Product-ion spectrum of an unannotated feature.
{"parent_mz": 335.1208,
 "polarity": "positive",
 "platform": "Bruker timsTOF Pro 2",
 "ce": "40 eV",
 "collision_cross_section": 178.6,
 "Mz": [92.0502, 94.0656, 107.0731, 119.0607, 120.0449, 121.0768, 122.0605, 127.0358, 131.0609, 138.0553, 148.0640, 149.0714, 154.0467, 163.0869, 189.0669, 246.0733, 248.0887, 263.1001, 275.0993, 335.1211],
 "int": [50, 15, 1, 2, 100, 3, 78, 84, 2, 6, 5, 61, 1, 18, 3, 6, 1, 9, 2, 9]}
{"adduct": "[M+H]+", "formula": "C17H16F2N2O3", "smiles": "Cc1ccc(C(=O)N(CCC(=O)O)Cc2ccc(F)c(F)c2)cn1"}
